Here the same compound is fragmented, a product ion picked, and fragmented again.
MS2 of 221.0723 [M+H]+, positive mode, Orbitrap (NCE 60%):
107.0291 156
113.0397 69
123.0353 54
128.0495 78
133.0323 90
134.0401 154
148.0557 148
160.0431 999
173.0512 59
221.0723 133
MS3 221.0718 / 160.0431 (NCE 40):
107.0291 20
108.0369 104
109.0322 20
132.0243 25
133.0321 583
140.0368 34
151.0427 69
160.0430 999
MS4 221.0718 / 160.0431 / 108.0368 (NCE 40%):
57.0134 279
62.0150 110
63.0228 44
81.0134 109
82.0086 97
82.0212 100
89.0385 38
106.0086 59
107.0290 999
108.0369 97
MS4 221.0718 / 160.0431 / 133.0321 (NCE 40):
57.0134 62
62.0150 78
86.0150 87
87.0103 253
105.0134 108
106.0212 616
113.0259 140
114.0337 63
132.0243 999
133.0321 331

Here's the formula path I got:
C11H10FN2O2+, minus C2H5O2 gives C9H5FN2+, minus C2N2 gives C7H5F+
C11H10FN2O2+, minus C2H5O2 gives C9H5FN2+, minus CHN gives C8H4FN+
Molecular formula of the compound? C11H9FN2O2
Structural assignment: Cc1cc(C(=O)O)nn1-c1cccc(F)c1
